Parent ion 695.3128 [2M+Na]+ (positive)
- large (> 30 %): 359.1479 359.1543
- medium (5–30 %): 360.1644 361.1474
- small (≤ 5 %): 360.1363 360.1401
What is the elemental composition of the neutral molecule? C16H24N4O2S. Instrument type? Bruker timsTOF Pro 2. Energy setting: 20 eV.
